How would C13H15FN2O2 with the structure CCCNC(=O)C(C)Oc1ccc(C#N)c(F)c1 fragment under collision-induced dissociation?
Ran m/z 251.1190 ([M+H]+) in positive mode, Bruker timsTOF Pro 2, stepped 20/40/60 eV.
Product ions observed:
72.044 9 C3H6NO+
86.060 57 C4H8NO+
86.096 100 C5H12N+
100.018 14 C7H2N+
100.076 32 C5H10NO+
114.091 27 C6H12NO+
115.100 99 C6H13NO+
116.050 9 C8H6N+
120.025 15 C7H3FN+
146.040 12 C9H5FN+
164.051 91 C9H7FNO+
251.120 35 C13H16FN2O2+
Ion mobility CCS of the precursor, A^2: 164.5
